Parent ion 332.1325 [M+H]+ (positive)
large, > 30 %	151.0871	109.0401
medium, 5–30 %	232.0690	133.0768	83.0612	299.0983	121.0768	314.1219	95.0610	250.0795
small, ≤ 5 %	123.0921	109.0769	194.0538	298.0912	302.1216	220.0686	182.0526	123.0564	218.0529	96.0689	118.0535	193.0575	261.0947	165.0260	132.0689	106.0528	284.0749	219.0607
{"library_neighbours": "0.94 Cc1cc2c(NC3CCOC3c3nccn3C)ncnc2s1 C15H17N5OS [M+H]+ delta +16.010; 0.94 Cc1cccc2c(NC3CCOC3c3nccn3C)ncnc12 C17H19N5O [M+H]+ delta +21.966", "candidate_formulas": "C16H15F2N5O (+2.3 ppm), C9H26N5O2PS2 (-4.0 ppm), C12H22N5O2PS (+6.2 ppm); 52 CHNOPSFCl formulas within 10 ppm", "formula": "C16H15F2N5O", "fragments": "314.1219 C16H14F2N5+; 299.0983 C15H11F2N5+; 250.0795 C12H10F2N3O+; 232.0690 C12H8F2N3+; 151.0871 C8H11N2O+; 123.0921 C7H11N2+; 109.0401 C5H5N2O+; 83.0612 C4H7N2+", "neutral_losses": "H2O (water) to 314.1219", "smiles": "c1c(F)c(F)cc2ncnc(NC3CCOC3c3nccn3C)c12", "name": "6,7-difluoro-N-[(2S,3S)-2-(1-methyl-1H-imidazol-2-yl)oxolan-3-yl]quinazolin-4-amine", "instrument": "Bruker timsTOF Pro 2", "collision_energy": "40 eV", "ccs": "172.0"}
